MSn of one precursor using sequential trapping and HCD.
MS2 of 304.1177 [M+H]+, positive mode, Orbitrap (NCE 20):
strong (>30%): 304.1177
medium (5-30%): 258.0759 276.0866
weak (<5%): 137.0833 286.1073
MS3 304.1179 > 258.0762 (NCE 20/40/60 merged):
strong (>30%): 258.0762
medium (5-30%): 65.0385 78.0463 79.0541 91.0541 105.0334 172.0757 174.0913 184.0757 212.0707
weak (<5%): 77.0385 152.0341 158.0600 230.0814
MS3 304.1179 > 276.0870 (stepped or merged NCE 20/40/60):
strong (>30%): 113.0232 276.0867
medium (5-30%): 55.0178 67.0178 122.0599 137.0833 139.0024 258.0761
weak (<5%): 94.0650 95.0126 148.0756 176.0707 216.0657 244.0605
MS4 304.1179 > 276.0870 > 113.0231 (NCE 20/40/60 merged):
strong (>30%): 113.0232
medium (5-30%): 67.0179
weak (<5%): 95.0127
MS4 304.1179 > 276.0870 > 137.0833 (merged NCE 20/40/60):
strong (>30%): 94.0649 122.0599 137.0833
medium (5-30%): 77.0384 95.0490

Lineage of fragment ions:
C16H18NO5+ -(C2H6O)-> C14H12NO4+
C16H18NO5+ -(C2H4)-> C14H14NO5+ -(C9H9NO2)-> C5H5O3+
C16H18NO5+ -(C2H4)-> C14H14NO5+ -(C6H3O4)-> C8H11NO+
Formula: C16H17NO5
Smiles: CCOc1coc(C(=O)Nc2cc(C)ccc2OC)cc1=O
